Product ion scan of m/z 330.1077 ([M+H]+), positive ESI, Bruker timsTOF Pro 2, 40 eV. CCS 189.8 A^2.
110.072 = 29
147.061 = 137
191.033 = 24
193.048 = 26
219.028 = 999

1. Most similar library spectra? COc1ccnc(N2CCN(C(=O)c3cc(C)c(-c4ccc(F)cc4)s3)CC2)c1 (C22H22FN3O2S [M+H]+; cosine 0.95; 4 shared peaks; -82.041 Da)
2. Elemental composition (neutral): C17H16FN3OS
3. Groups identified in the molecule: amide; benzene ring; thiophene; pyrazole; aryl fluoride
4. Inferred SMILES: CCn1cc(NC(=O)c2cc(-c3ccc(F)cc3)c(C)s2)cn1
